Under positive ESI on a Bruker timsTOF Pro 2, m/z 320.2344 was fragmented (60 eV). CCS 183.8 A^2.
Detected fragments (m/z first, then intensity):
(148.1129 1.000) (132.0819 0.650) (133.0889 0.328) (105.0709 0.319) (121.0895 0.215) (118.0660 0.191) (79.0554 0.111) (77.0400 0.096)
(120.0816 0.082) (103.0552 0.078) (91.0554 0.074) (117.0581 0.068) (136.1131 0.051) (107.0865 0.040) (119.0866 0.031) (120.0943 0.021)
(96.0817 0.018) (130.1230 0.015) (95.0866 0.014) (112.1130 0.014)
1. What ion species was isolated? [M+H]+
2. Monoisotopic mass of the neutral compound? 319.2260
3. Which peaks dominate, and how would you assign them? 148.1129 C10H14N+, 133.0889 C9H11N+, 132.0819 C9H10N+
4. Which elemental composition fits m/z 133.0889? C9H11N+
5. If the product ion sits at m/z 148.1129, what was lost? C8H16N2O2
6. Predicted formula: C18H29N3O2
7. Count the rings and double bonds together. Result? 6
8. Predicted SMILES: Cc1ccc(CNC(=O)N2CCC(C)(CO)CC2)c(N(C)C)c1
9. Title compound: N-{[2-(dimethylamino)-4-methylphenyl]methyl}-4-(hydroxymethyl)-4-methylpiperidine-1-carboxamide
